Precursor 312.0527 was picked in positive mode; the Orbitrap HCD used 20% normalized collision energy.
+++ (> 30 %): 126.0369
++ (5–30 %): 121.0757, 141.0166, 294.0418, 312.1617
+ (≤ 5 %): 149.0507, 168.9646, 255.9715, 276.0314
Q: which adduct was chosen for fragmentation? [M+H]+
Possible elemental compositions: C11H11Cl2N7 (+0.4 ppm), C7H11F5N3O3P (-1.3 ppm), C14H14FNO2S2 (+1.4 ppm); 31 CHNOPSFCl formulas within 5 ppm
Give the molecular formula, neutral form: C14H14FNO2S2
